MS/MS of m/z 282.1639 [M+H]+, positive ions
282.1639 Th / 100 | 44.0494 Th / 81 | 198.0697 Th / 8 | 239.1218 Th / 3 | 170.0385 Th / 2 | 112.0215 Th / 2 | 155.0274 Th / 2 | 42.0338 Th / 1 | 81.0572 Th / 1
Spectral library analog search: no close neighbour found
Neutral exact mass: 281.1562
Candidate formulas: C14H23N3OS (+1.6 ppm), C11H24FN3O2S (-2.5 ppm), C9H18F3N7 (-3.4 ppm), C12H25FNO3P (+3.6 ppm); 8 CHNOPSFCl formulas within 5 ppm
What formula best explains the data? C14H23N3OS
Give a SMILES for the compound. s1nc(OCCCCCC)c(C2=CCCN(C)C2)n1
Compound: Xanomeline
Instrument: Orbitrap ID-X
Energy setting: merged NCE 20/30/60
